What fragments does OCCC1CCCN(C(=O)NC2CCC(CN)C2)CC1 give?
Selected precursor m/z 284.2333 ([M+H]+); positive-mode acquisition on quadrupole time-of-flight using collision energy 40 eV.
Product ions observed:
strong (>30%): 144.139
medium (5-30%): 67.055 79.055 81.071 98.097 109.102 126.128 152.108
